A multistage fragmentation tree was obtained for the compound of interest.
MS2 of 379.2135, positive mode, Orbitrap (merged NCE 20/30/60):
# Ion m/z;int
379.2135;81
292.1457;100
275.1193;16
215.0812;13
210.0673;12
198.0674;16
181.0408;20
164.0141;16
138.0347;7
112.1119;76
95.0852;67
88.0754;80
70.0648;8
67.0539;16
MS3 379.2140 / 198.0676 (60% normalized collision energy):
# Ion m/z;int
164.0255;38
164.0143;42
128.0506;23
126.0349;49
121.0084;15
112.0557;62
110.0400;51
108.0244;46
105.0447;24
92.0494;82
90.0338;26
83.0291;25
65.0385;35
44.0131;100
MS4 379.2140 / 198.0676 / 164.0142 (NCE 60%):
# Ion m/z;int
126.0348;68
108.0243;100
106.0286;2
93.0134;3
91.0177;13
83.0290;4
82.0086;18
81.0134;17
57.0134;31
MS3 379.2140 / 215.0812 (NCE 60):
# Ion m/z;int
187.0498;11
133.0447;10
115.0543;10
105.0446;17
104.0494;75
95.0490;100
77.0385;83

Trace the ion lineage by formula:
C19H28FN4O3+, minus C11H19NO gives C8H9FN3O2+, minus H6N2 gives C8H3FNO2+
Adduct	[M+H]+
Formula	C19H27FN4O3
Smiles	NC(=O)c1ccc(F)c(NC(=O)NCC2(N3CCOCC3)CCCCC2)c1
